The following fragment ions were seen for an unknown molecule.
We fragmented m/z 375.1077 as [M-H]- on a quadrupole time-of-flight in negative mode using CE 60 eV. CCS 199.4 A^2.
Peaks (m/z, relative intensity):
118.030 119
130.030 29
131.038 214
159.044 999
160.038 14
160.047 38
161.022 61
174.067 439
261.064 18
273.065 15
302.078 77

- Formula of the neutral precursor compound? C18H15F3N4O2
- Deduced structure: Cn1ncnc1-c1ccc(OCC(=O)Nc2cccc(C(F)(F)F)c2)cc1
